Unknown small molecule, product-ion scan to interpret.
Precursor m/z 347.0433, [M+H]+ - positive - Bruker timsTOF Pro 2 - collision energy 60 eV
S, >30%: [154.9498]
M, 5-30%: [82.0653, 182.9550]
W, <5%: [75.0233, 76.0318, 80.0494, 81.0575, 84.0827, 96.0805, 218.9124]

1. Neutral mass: 346.0351
2. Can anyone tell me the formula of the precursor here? C13H20BrN2O2S+
3. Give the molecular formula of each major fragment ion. 154.9498 C6H4Br+; 82.0653 C5H8N+; 76.0318 C6H4+
4. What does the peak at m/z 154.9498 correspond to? C6H4Br+
5. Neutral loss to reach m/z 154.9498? C7H16N2O2S
6. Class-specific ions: 84.0827 = tetrahydropyridinium (piperidine type)
7. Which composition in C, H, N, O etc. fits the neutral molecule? C13H19BrN2O2S
8. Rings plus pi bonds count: 5
9. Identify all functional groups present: secondary amine, sulfonamide, benzene ring, piperidine, aryl bromide
10. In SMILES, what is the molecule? CNCC1CCCN(S(=O)(=O)c2cccc(Br)c2)C1
